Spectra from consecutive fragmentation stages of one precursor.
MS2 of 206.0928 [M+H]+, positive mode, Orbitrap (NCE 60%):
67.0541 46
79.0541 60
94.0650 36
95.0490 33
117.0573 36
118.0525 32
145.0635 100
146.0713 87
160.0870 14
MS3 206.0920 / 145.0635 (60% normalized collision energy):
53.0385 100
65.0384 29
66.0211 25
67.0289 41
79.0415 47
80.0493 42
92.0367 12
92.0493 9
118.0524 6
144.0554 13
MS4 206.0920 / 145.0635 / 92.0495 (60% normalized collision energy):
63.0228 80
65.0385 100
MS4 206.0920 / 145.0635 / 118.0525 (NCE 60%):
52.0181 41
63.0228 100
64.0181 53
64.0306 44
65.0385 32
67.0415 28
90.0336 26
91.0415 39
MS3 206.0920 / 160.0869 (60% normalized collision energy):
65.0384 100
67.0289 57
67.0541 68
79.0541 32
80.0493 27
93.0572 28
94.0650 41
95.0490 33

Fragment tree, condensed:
C10H12N3O2+, minus C2H5O2 gives C8H7N3+, minus CHN gives C7H6N2+
C10H12N3O2+, minus CH2O2 gives C9H10N3+
{"formula": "C10H11N3O2", "smiles": "CC(C)c1ccnc2cc(C(=O)O)nn12"}
